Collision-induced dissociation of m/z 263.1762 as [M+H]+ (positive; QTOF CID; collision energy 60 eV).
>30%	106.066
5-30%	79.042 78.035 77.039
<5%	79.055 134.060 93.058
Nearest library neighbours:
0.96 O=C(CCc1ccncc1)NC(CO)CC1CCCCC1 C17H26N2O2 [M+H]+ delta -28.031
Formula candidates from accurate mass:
C12H23FN2O3 (-1.3 ppm), C15H22N2O2 (+3.0 ppm), C13H27O3P (-3.3 ppm), C10H23ClN6 (+6.3 ppm), C8H19FN8O (+8.9 ppm); 8 CHNOPSFCl formulas within 10 ppm
Molecular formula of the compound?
C15H22N2O2
Peak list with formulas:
106.066 C7H8N+, 79.042 C5H5N+, 78.035 C5H4N+
Name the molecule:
1-(2,2-dimethyl-1,4-oxazepan-4-yl)-2-(pyridin-3-yl)propan-1-one
In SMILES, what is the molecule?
CC(C(=O)N1CCCOC(C)(C)C1)c1cccnc1
